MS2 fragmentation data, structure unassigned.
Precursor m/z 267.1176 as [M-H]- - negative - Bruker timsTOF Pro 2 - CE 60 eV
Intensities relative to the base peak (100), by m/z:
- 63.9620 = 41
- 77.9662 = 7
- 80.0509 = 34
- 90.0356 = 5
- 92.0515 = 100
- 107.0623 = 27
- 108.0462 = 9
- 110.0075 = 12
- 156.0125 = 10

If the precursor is [M-H]-, then M = 267.1176 + 1.0073 = 268.1249 Da.
19 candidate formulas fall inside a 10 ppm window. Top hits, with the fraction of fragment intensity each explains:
C11H14F2N6 +0.3 ppm, 72%
C13H20N2O2S +1.2 ppm, 100%
C10H21FN2O3S -3.0 ppm, 91%
C10H18F2N2O4 +5.3 ppm, 80%
Best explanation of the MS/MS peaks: C13H20N2O2S (+1.2 ppm, RDBE 5).
Consistent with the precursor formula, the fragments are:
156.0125 C6H6NO2S-, loss of C7H13N
110.0075 C5H4NS-, loss of C8H15NO2
92.0515 C6H6N-, loss of C7H13NO2S
90.0356 C6H4N-, loss of C7H15NO2S
80.0509 C5H6N-, loss of C8H13NO2S
77.9662 NO2S-, loss of C13H19N
63.9620 O2S-, loss of C13H19N2
Structural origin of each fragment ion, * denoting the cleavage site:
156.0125 *S(=O)(=O)c1ccc(C)nc1
92.0515 *c1ccc(C)nc1
90.0356 *c1ccc(C)nc1
77.9662 *NS(*)(=O)=O
The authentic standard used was N-(2-ethylcyclopentyl)-6-methylpyridine-3-sulfonamide, C13H20N2O2S, SMILES CCC1CCCC1NS(=O)(=O)c1ccc(C)nc1.
